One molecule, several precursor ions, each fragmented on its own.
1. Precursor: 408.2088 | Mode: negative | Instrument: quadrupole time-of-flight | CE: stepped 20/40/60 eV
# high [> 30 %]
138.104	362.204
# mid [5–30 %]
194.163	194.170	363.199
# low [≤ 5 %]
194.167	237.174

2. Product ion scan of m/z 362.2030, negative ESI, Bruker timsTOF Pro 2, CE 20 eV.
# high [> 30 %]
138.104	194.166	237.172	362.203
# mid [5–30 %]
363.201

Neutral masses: 363.2106 from 408.2088 as [M+HCOO]-; 363.2103 from 362.2030 as [M-H]-.
- Give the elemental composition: C18H29N5OS
- Major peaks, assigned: from the [M-H]- precursor, 237.172 C12H21N4O-, 194.166 C11H20N3-, 138.104 C7H12N3-
- Proposed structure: CC(CNC(=O)Nc1cc(C(C)(C)C)nn1C(C)(C)C)c1nccs1
- Exam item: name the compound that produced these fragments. 3-(1,3-di-tert-butyl-1H-pyrazol-5-yl)-1-[2-(1,3-thiazol-2-yl)propyl]urea
